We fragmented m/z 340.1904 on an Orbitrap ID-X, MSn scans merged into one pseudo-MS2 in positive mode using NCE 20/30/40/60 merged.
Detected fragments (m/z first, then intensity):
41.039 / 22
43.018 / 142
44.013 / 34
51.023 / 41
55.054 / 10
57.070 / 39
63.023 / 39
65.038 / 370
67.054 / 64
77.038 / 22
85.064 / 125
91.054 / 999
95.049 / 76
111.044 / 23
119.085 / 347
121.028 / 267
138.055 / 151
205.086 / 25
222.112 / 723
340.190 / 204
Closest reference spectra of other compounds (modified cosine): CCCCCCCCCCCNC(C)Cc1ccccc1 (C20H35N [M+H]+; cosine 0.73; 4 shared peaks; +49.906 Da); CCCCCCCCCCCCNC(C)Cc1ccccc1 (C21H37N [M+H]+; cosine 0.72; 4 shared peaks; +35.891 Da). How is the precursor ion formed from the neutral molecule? [M+H]+. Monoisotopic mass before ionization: 339.1834. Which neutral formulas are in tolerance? C11H23F2N7O3 (+0.2 ppm), C21H25NO3 (-0.9 ppm), C13H29N3O5S (+1.0 ppm), C14H25N7OS (-3.0 ppm); 17 CHNOPSFCl formulas within 5 ppm. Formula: C21H25NO3. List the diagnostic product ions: 91.054 = benzyl/tropylium. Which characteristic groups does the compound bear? amide, benzene ring. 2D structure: CCC(NC(=O)c1ccc(OCC2CCCO2)cc1)c1ccccc1. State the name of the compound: N-(1-phenylpropyl)-4-(tetrahydro-2-furanylmethoxy)benzamide.
